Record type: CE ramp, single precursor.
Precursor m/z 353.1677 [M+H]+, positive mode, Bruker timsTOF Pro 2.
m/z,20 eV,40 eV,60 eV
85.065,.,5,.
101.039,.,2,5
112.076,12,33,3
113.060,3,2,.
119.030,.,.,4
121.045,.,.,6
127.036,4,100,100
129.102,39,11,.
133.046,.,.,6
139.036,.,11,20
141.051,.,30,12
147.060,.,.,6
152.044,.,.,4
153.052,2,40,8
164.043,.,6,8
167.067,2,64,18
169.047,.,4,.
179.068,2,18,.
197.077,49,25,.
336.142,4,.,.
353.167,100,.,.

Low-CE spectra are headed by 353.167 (C18H23F2N2O3+); high-CE spectra are headed by 127.036 (C7H5F2+).
fragments	197.077 C11H11F2O+, 179.068 C11H9F2+, 167.067 C10H9F2+, 153.052 C9H7F2+, 141.051 C8H7F2+, 139.036 C8H5F2+, 129.102 C6H13N2O+, 127.036 C7H5F2+
formula	C18H22F2N2O3
smiles	CC1NC(=O)CCC1NC(=O)C1(c2ccc(F)cc2F)CCOCC1
name	4-(2,4-difluorophenyl)-N-(2-methyl-6-oxopiperidin-3-yl)oxane-4-carboxamide
